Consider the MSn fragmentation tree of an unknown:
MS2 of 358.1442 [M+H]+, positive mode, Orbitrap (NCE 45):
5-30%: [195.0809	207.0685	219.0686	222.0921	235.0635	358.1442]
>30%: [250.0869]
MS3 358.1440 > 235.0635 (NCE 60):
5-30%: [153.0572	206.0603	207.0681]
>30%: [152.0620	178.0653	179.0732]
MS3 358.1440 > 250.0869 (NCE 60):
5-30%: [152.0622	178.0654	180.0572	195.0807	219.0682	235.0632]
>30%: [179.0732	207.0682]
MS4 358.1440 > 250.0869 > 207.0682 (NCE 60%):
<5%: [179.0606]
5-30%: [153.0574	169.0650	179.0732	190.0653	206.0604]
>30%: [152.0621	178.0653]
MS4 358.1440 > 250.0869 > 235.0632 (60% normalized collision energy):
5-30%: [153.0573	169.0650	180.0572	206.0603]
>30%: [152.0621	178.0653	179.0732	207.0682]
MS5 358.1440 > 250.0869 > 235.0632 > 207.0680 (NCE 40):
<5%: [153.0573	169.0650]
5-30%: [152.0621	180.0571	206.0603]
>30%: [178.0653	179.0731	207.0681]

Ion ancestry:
C23H20NO3+ -(C8H11O)-> C15H9NO2+
C23H20NO3+ -(C7H8O)-> C16H12NO2+ -(C2H3O)-> C14H9NO+
C23H20NO3+ -(C7H8O)-> C16H12NO2+ -(CH3)-> C15H9NO2+ -(CO)-> C14H9NO+
formula: C23H19NO3
smiles: O(C)c1ccc(C(=C2C(=O)Nc3ccccc32)c2ccc(OC)cc2)cc1
